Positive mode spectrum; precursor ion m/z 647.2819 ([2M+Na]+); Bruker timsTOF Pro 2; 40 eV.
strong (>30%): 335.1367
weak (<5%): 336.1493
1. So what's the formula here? C18H20N2O3
2. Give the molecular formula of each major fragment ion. 335.1367 C18H20N2NaO3+
